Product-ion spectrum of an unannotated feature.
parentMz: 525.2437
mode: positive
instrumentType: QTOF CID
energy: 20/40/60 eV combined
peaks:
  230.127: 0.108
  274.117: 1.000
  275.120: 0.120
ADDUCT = [2M+Na]+
FRAGMENTS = 274.117 C12H17N3NaO3+, 230.127 C11H17N3NaO+
FORMULA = C12H17N3O3
RDBE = 6
GROUPS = lactam
SMILES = C1(n2nc(CCC)oc2=O)CCN(C2CC2)C1=O
